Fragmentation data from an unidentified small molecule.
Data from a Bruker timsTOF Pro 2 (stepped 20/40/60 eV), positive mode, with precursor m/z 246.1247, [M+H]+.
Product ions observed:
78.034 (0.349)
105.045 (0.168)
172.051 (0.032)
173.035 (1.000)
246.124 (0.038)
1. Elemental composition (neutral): C13H15N3O2
2. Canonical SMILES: CCC(C)NC(=O)c1cnc2ccccn2c1=O
